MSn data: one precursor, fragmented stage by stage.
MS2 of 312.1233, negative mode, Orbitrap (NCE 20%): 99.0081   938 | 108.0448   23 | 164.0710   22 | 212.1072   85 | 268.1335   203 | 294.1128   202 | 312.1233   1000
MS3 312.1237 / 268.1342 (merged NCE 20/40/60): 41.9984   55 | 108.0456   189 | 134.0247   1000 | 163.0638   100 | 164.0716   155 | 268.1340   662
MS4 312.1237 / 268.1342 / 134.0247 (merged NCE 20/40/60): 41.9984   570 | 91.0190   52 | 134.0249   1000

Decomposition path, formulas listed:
C18H18NO4-, minus CO2 gives C17H18NO2-, minus C10H14 gives C7H4NO2-
- What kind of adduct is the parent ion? [M-H]-
- Formula: C18H19NO4
- Structure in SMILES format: O=C(O)CCC(=O)Nc1cccc(OCCc2ccccc2)c1
